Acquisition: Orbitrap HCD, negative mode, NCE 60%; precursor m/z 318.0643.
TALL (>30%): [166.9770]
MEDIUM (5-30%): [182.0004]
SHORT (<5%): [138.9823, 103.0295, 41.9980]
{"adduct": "[M-H]-", "formula": "C15H14ClN3O3", "fragments": "182.0004 C8H5ClNO2-; 103.0295 C6H3N2-", "diagnostic_ions": "41.9980 = cyanate", "smiles": "COc1cc(Cl)c(C=NNC(=O)c2ccncc2)cc1OC"}
